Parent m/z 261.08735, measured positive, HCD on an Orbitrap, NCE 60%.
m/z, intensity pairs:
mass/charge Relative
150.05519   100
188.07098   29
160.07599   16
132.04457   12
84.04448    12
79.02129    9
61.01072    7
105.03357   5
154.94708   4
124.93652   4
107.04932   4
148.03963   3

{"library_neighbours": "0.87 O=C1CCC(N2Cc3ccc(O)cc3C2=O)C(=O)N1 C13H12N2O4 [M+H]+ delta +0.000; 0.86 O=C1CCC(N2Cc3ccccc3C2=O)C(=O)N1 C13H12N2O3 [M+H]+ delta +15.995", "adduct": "[M+H]+", "formula": "C13H12N2O4", "fragments": "188.07098 C11H10NO2+; 160.07599 C10H10NO+; 150.05519 C8H8NO2+; 132.04457 C8H6NO+; 84.04448 C4H6NO+", "diagnostic_ions": "105.03357 = benzoyl", "groups": "lactam, imide, phenol, benzene ring", "smiles": "O=C1CCC(N2Cc3cc(O)ccc3C2=O)C(=O)N1"}
